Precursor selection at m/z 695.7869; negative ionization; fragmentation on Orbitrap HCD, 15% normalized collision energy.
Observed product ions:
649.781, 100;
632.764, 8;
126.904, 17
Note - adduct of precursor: [M+HCOO]-. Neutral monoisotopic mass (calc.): 650.7901. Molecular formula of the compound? C15H12I3NO4. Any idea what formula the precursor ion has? C16H13I3NO6-. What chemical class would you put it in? Carboxylic acids and derivatives / Amino acids, peptides, and analogues. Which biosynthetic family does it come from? Amino acids and Peptides / Small peptides. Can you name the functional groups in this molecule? carboxylic acid, phenol, primary amine, benzene ring. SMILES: NC(Cc1cc(I)c(Oc2ccc(O)c(I)c2)c(I)c1)C(=O)O. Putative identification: liothyronine. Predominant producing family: Hominidae.
